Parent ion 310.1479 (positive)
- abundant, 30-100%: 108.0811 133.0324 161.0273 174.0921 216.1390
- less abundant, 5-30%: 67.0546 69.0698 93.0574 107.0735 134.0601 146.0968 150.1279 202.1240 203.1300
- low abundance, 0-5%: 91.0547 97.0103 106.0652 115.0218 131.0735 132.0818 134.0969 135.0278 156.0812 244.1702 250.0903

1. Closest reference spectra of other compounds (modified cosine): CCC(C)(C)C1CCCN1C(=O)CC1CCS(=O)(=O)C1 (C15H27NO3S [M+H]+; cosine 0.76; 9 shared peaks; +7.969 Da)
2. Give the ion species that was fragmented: [M+H]+
3. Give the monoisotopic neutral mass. 309.1399
4. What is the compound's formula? C16H23NO3S
5. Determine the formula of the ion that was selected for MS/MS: C16H24NO3S+
6. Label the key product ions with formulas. 216.1390 C14H18NO+, 174.0921 C11H12NO+, 161.0273 C6H9O3S+, 150.1279 C10H16N+, 146.0968 C10H12N+, 133.0324 C5H9O2S+, 108.0811 C7H10N+, 107.0735 C7H9N+
7. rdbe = 6
8. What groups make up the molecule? amide; sulfone; benzene ring
9. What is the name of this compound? 2-(1,1-dioxo-1lambda6-thiolan-3-yl)-N-(4-methylphenyl)-N-(propan-2-yl)acetamide
10. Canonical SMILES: C1(CC(=O)N(c2ccc(C)cc2)C(C)C)CCS(=O)(=O)C1
11. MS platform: Bruker timsTOF Pro 2
12. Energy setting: 40 eV
13. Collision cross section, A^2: 171.0
